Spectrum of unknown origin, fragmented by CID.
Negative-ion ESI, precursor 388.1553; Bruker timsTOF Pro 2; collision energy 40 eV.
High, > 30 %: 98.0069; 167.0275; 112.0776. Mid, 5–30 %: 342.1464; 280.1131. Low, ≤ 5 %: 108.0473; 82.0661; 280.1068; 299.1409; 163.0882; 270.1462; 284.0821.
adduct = [M+HCOO]-
formula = C15H25N3O4S
smiles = N(CC1(OCCO)CCOCC1)C(=O)NC(C)c1ncc(C)s1
